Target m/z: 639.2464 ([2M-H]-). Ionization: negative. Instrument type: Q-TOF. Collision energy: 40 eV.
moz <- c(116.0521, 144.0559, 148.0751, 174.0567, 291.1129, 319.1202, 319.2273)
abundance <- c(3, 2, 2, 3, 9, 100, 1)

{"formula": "C18H16N4O2", "smiles": "O=C(c1ccc(-n2ccnn2)cc1)N1CCCc2cccc(O)c21"}
